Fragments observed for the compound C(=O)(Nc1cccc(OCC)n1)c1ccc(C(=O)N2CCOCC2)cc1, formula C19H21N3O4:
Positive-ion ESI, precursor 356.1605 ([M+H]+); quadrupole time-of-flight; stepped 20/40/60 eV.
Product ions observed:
77.0394 31 C6H5+
91.0549 35 C7H7+
94.0294 175 C5H4NO+
103.0185 46 C7H3O+
104.0262 58
105.0342 89 C7H5O+
130.0297 38 C8H4NO+
146.0605 39 C9H8NO+
162.0919 61 C10H12NO+
185.0715 22 C11H9N2O+
213.0665 80 C12H9N2O2+
217.0978 77 C12H13N2O2+
218.0821 451 C12H12NO3+
241.0613 129 C13H9N2O3+
310.1196 136 C17H16N3O3+
328.1304 122 C17H18N3O4+
338.1509 105 C19H20N3O3+
356.1624 999 C19H22N3O4+
Ion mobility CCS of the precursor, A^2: 196.5
